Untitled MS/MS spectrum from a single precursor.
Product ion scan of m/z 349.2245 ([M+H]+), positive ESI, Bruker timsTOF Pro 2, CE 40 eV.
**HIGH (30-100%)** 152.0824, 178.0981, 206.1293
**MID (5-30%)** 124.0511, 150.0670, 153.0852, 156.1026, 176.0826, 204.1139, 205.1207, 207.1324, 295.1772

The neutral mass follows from [M+H]+ as 349.2245 - 1.0073 = 348.2172 Da.
Of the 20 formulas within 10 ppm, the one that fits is C18H28N4O3 (+3.1 ppm, RDBE 7).
Sub-formulas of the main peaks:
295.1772 C14H23N4O3+, loss of C4H6
206.1293 C11H16N3O+, loss of C7H13NO2
204.1139 C11H14N3O+, loss of C7H15NO2
178.0981 C9H12N3O+, loss of C9H17NO2
152.0824 C7H10N3O+, loss of C11H19NO2
Explained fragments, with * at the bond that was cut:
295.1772 *OC(C)C(=O)NC1CCN(c2nccn(CC)c2=O)CC1
206.1293 *C1CCN(c2nccn(CC)c2=O)CC1
204.1139 *C1CCN(c2nccn(CC)c2=O)CC1
So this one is 2-(cyclopropylmethoxy)-N-[1-(4-ethyl-3-oxo-3,4-dihydropyrazin-2-yl)piperidin-4-yl]propanamide, C18H28N4O3, with SMILES C(C)n1ccnc(N2CCC(NC(=O)C(C)OCC3CC3)CC2)c1=O.
